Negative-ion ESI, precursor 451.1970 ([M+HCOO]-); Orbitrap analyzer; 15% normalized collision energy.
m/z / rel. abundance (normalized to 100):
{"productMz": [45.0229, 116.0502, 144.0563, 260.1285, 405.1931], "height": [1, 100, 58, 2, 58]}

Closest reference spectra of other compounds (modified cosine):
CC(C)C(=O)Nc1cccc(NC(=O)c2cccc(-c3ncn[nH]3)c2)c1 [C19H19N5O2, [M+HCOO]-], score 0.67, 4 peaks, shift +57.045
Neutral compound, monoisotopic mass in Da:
406.2005
Which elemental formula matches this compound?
C23H26N4O3
Give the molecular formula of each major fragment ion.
405.1931 C23H25N4O3-, 144.0563 C8H6N3-, 116.0502 C8H6N-
What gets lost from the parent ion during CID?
CH2O2 (formic acid from the adduct) to 405.1931
Calc. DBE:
13
Elucidated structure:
c1cccc(-n2cc(C3C(C(=O)OCC)=C(C)NC4=C3C(=O)CC(C)(C)C4)nn2)c1
